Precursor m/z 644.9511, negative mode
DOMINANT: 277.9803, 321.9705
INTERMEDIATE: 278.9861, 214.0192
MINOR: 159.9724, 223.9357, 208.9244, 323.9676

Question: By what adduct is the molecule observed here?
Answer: [2M-H]-
Question: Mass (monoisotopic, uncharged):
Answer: 322.9786
Question: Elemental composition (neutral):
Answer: C11H11Cl2NO4S
Question: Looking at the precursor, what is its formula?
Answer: C22H21Cl4N2O8S2-
Question: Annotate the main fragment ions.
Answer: 321.9705 C11H10Cl2NO4S-, 223.9357 C6H4Cl2NO2S-, 208.9244 C6H3Cl2O2S-
Question: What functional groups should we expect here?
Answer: carboxylic acid, sulfonamide, benzene ring, pyrrolidine, aryl chloride
Question: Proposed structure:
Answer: C1(C(=O)O)CCN(S(=O)(=O)c2cc(Cl)cc(Cl)c2)C1
Question: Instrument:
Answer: Bruker timsTOF Pro 2
Question: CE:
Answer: 20/40/60 eV combined
Question: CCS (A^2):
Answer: 275.5
